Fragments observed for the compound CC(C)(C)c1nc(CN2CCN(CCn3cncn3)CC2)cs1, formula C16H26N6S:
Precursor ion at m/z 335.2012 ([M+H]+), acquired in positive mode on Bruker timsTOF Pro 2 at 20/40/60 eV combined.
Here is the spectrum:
MAJOR, >30%: [98.0061 [C4H4NS+], 154.0691 [C8H12NS+], 335.2019 [C16H27N6S+]]
MODERATE, 5-30%: [70.9951, 97.0764 [C5H9N2+], 112.0999 [C6H12N2+], 113.1074 [C6H13N2+], 266.1692 [C14H24N3S+]]
MINOR, <5%: [111.0918 [C6H11N2+], 112.0222, 156.0676]
